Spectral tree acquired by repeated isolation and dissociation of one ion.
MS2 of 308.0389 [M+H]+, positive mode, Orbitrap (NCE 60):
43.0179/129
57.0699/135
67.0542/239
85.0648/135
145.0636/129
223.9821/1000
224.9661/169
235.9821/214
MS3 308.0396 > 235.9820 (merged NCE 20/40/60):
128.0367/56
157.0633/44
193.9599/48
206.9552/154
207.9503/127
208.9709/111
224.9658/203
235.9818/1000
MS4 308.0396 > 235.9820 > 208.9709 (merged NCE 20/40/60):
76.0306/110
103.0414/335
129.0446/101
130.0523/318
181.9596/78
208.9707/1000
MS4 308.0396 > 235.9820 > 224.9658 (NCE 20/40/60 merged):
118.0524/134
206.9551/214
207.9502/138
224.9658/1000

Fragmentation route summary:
C13H15BrN3O+ -(C4H8O)-> C9H7BrN3+ -(CHN)-> C8H6BrN2+
formula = C13H14BrN3O
smiles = c12ccc(Br)cc1cnc(NCC1CCCO1)n2
